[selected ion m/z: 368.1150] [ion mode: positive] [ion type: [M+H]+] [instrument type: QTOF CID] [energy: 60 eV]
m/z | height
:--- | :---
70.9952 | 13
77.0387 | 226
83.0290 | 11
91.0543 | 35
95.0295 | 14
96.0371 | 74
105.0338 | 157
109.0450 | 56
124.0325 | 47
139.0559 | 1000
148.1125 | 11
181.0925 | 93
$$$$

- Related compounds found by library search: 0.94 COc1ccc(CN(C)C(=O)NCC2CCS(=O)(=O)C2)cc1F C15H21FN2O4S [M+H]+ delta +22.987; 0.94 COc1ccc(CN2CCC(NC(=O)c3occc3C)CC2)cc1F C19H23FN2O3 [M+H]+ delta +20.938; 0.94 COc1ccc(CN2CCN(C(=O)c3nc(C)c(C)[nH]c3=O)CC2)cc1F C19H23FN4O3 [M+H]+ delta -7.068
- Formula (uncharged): C18H22FNO2S2
- Parent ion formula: C18H23FNO2S2+
- Any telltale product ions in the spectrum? 109.0450 = fluorobenzyl; 91.0543 = benzyl/tropylium; 77.0387 = phenyl
- What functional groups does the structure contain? methoxy, benzene ring, thiazole, aryl fluoride
- Which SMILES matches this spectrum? COc1ccc(CS(=O)Cc2csc(C3CCCCC3)n2)cc1F
